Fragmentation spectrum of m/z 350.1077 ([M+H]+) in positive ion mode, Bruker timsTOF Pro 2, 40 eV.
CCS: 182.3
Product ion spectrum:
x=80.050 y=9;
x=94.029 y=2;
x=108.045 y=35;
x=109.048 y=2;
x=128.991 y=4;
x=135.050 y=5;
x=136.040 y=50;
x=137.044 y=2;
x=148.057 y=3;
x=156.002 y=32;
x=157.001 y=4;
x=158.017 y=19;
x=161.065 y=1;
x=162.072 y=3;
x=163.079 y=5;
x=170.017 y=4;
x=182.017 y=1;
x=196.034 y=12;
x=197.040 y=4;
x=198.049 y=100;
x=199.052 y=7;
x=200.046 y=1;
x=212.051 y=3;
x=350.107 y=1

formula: C17H17ClFN3O2
groups: amide; aniline nitrogen; benzene ring; pyrrolidine; aryl fluoride; aryl chloride
smiles: O=C(NC1CCN(c2ccc(F)c(Cl)c2)C1)c1ncoc1C1CC1
